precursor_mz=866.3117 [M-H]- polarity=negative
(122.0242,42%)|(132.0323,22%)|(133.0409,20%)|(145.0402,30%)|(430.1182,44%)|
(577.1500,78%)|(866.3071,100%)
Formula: C45H50ClN7O7S
Class: Piperazines
Name: Venetoclax
Smiles: CC1(C)CCC(CN2CCN(c3ccc(C(=O)NS(=O)(=O)c4ccc(NCC5CCOCC5)c([N+](=O)[O-])c4)c(Oc4cnc5[nH]ccc5c4)c3)CC2)=C(c2ccc(Cl)cc2)C1
Instrument: Orbitrap ID-X
Collision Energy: merged NCE 20/45/60
